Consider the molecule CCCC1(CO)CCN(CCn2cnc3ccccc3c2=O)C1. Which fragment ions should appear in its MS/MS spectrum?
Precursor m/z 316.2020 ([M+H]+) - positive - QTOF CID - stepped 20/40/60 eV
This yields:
> 30 %: 129.046 [C8H5N2+] 173.072 [C10H9N2O+] 316.202 [C18H26N3O2+]
5–30 %: 102.035 170.155 [C10H20NO+]
≤ 5 %: 175.087 [C10H11N2O+]
